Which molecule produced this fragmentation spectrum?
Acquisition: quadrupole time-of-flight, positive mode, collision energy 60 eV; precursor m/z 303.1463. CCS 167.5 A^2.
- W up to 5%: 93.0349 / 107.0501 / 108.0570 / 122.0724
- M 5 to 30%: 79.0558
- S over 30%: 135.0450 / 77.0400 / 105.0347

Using [M+H]+, the arithmetic 303.1463 - 1.0073 gives 302.1390 Da for M.
Candidates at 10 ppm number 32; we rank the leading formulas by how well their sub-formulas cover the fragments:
C12H19FN4O4 0.0 ppm, 100%
C13H23N2O4P -1.7 ppm, 100%
C15H18N4O3 +3.8 ppm, 100%
Result: C15H18N4O3 (+3.8 ppm, RDBE 9). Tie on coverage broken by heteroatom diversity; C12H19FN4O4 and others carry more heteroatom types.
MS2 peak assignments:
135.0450 C8H7O2+, loss of C7H12N4O
105.0347 C7H5O+, loss of C8H14N4O2
79.0558 C6H7+, loss of C9H12N4O3
77.0400 C6H5+, loss of C9H14N4O3; phenyl
Substructure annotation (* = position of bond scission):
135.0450 *Cc1cccc2c1OCO2
Compound: c1cc(CNCC2CCC(c3ncn[nH]3)O2)c2c(c1)OCO2; Formula: C15H18N4O3
